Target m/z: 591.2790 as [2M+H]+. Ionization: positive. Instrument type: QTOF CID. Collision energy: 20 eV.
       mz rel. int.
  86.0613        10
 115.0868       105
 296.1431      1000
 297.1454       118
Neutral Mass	295.1354
Formula	C14H21N3O2S
Fragments	115.0868 C5H11N2O+
Smiles	CC(CNC(=O)N1CCNC(=O)CC1)Cc1cccs1
